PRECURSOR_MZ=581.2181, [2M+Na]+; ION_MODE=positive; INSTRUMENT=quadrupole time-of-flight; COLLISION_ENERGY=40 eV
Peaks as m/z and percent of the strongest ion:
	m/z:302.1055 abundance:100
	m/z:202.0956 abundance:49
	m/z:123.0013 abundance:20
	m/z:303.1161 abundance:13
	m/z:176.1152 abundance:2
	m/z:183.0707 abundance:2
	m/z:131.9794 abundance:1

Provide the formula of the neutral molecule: C12H17N5OS
Structure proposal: CC(C)(C)Cc1cc(NC(=O)Nc2nccs2)n[nH]1
